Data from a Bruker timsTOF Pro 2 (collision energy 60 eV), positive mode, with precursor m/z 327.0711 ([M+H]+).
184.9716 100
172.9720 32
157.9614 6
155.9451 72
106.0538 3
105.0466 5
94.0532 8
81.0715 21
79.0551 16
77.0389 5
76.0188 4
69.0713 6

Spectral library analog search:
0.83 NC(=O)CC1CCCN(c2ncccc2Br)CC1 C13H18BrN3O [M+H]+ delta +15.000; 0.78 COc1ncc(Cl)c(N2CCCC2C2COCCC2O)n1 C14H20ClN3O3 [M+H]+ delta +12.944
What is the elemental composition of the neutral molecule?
C14H19BrN2O2
Groups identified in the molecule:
amide, pyridine, aryl bromide
SMILES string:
CCC(=O)N(CC1CCOCC1)c1ccc(Br)cn1
